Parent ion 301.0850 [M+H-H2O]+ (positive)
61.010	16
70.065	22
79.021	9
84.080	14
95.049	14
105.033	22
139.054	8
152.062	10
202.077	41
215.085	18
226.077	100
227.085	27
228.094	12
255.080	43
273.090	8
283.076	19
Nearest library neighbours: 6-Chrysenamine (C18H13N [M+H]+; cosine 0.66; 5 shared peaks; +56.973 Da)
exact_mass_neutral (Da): 318.0892
Possible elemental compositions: C7H17Cl2FN8O (-1.1 ppm), C9H16F2N2O8 (+2.6 ppm), C20H14O4 (-2.9 ppm); 37 CHNOPSFCl formulas within 5 ppm
Deduce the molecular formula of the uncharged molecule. C20H14O4
Which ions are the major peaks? 255.080 C19H11O+, 227.085 C18H11+, 226.077 C18H10+
Neutral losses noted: CH2O2 (formic acid (or H2O + CO)) to 255.080
Key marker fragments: 105.033 = benzoyl
Structure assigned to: Fendizoic acid
Structure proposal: c1cccc(C(=O)O)c1C(=O)c1ccc(O)c(-c2ccccc2)c1
Instrument: Orbitrap ID-X
CE: NCE 60
